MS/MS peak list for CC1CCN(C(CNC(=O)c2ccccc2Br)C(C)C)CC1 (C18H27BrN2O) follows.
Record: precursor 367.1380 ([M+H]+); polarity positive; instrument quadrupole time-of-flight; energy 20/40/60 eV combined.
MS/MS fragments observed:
>30%: m/z 182.9449 / 367.1395
5-30%: m/z 268.0341 / 154.9500 / 199.9710 / 100.1129 / 211.9715
CCS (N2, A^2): 179.2
